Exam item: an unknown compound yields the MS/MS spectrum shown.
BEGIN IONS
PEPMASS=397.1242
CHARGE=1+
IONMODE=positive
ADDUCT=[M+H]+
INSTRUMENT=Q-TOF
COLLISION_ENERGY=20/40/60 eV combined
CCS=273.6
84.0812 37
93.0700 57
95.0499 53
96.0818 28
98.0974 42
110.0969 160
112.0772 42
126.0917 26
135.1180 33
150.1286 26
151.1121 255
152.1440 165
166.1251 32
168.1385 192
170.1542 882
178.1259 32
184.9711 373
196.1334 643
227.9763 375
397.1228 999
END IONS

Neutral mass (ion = [M+H]+): 397.1242 - 1.0073 = 396.1169 Da.
The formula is C17H25BrN4O2 (+2.1 ppm, RDBE 7).
Here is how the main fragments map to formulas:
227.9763 C7H7BrN3O+, loss of C10H19NO
196.1334 C11H18NO2+, loss of C6H8BrN3
184.9711 C6H6BrN2+, loss of C11H20N2O2
170.1542 C10H20NO+, loss of C7H6BrN3O
168.1385 C10H18NO+, loss of C7H8BrN3O
152.1440 C10H18N+, loss of C7H8BrN3O2
151.1121 C10H15O+, loss of C7H11BrN4O
Assigned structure C1CCCC(C2CCCN(C(=O)NC(C)c3ncc(Br)cn3)C2)O1; molecular formula C17H25BrN4O2.
